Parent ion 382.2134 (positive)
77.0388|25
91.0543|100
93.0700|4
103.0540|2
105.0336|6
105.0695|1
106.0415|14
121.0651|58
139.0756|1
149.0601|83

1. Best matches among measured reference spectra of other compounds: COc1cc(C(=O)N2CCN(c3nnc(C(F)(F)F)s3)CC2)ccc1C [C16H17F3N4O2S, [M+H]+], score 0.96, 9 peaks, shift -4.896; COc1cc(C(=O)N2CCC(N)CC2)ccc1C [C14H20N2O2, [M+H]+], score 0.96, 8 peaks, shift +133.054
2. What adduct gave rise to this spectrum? [M+H]+
3. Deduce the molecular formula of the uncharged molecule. C22H27N3O3
4. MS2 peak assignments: 149.0601 C9H9O2+, 121.0651 C8H9O+, 106.0415 C5H4N3+, 105.0336 C7H5O+, 93.0700 C7H9+, 91.0543 C7H7+, 77.0388 C6H5+
5. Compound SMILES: COc1cc(C(=O)N2CCN(C(=O)NCCc3ccccc3)CC2)ccc1C
6. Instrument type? Bruker timsTOF Pro 2
7. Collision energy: 60 eV
8. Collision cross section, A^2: 187.0
